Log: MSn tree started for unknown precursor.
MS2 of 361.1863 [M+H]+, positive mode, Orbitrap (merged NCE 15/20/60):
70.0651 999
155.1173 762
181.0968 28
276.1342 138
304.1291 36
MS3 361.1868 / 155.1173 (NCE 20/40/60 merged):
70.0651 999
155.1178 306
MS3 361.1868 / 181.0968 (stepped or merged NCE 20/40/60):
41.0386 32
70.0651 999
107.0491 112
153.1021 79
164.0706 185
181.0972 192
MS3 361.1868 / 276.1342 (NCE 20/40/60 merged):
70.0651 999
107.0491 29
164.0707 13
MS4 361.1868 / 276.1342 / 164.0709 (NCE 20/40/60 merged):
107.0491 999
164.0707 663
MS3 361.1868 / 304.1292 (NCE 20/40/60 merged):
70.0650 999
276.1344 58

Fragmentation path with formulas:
C18H25N4O4+, minus C10H10N2O3 gives C8H15N2O+
C18H25N4O4+, minus C9H12N2O2 gives C9H13N2O2+
C18H25N4O4+, minus C4H7NO gives C14H18N3O3+, minus C5H8N2O gives C9H10NO2+
C18H25N4O4+, minus C3H7N gives C15H18N3O4+
FORMULA	C18H24N4O4
SMILES	NC(=O)COc1cccc(CNC(=O)N2CCCC2C(=O)NC2CC2)c1
